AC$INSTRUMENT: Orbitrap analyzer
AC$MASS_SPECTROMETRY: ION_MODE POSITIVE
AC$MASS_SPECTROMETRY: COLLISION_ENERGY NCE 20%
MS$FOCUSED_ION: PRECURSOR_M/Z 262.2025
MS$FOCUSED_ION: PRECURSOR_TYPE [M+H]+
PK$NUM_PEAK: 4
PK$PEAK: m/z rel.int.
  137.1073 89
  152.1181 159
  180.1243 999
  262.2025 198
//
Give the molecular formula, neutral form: C14H23N5. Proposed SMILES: C1CCC(n2nnnc2N2CCC(C3CC3)C2)CC1.
